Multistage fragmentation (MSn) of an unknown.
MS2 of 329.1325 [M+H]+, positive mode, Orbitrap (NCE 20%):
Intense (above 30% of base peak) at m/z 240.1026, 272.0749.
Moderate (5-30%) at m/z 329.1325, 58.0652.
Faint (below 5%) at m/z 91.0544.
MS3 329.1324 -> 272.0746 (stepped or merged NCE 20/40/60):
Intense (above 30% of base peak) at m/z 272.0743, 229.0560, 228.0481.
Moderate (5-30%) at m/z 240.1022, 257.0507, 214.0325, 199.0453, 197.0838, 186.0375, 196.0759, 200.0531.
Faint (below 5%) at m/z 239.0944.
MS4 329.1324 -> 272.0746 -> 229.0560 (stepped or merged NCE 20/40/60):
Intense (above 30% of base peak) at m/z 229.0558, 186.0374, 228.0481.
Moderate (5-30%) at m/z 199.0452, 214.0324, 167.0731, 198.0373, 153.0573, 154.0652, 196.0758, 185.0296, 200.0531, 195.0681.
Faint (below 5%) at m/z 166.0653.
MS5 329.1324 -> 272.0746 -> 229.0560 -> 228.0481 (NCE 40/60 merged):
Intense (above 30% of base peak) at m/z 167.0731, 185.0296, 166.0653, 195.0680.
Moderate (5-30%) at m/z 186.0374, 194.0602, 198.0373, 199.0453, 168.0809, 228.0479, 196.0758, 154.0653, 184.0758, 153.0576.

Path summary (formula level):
C18H21N2O2S+ -(C3H7N)-> C15H14NO2S+ -(C2H3O)-> C13H11NOS+ -(H)-> C13H10NOS+
Formula	C18H20N2O2S
Class	Quinolines and derivatives / Benzoquinolines
Smiles	COc1ccc2nc3ccc(OC)cc3c(SCCCN)c2c1
